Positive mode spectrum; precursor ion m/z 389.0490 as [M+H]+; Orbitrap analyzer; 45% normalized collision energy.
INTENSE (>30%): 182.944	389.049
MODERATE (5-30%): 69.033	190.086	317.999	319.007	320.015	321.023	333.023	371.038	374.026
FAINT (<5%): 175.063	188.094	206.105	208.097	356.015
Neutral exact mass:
388.0423
Give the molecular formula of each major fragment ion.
371.038 C18H16BrN2O2+; 333.023 C15H14BrN2O2+; 319.007 C14H12BrN2O2+; 182.944 C7H4BrO+; 69.033 C4H5O+
What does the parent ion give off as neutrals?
H2O (water) to 371.038
Empirical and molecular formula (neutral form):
C18H17BrN2O3
Structure, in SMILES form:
COc1cc(NC(=O)c2cccc(Br)c2)ccc1N1CCCC1=O
